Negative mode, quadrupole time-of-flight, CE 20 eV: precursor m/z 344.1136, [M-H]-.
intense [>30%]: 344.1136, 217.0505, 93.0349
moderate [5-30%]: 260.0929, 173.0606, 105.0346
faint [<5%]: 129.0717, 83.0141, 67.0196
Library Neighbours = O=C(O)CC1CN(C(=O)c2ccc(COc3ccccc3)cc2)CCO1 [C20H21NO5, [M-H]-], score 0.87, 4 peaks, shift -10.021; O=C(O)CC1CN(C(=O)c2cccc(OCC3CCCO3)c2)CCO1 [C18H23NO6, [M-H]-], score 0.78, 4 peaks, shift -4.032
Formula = C18H19NO6
Fragments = 217.0505 C12H9O4-, 173.0606 C11H9O2-, 93.0349 C6H5O-
Groups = carboxylic acid; amide; benzene ring; morpholine; furan
Smiles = O=C(O)CC1CN(C(=O)c2occc2COc2ccccc2)CCO1
Name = 2-{4-[3-(phenoxymethyl)furan-2-carbonyl]morpholin-2-yl}acetic acid
